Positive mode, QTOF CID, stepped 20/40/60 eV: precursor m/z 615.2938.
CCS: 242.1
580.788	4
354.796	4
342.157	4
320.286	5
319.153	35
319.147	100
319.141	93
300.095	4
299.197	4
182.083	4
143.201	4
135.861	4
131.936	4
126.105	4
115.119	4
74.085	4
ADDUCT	[2M+Na]+
NEUTRAL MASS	296.1525
FORMULA	C18H20N2O2
FRAGMENTS	74.085 C3H10N2+
SMILES	NC1CCCN(C(=O)c2ccccc2Oc2ccccc2)C1
NAME	1-(2-phenoxybenzoyl)piperidin-3-amine
